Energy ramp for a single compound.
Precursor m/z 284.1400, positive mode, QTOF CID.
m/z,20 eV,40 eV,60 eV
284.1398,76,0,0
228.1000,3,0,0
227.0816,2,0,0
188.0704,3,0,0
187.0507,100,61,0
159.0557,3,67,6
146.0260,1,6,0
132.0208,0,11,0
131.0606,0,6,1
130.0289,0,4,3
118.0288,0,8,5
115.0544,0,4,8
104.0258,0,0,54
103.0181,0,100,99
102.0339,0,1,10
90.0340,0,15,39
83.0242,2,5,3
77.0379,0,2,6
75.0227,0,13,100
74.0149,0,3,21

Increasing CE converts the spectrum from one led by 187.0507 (C10H7N2O2+) to one led by 75.0227 (C6H3+).
1. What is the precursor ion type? [M+H]+
2. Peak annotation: 187.0507 C10H7N2O2+; 159.0557 C9H7N2O+; 103.0181 C7H3O+; 75.0227 C6H3+; 74.0149 C6H2+
3. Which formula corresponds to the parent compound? C16H17N3O2
4. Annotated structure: C=CCN(CC=C)C(=O)c1ccc(-c2nc(C)no2)cc1
